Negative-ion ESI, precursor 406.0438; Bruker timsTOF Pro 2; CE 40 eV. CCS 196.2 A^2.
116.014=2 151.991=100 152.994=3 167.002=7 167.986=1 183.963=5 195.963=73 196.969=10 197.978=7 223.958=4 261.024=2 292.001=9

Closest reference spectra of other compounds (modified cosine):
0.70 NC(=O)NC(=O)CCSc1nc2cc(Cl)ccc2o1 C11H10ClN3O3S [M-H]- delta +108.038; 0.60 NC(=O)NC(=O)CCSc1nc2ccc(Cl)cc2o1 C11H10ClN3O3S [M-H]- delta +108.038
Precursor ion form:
[M-H]-
Neutral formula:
C18H15ClFN3O3S
Total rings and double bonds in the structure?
12
Which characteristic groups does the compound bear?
amide; thioether; benzene ring; aryl fluoride; aryl chloride
Best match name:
3-{2-[(5-chloro-1,3-benzoxazol-2-yl)sulfanyl]-N-(4-fluorophenyl)acetamido}propanamide
Deduced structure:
C(CN(C(=O)CSc1nc2cc(Cl)ccc2o1)c1ccc(F)cc1)C(N)=O
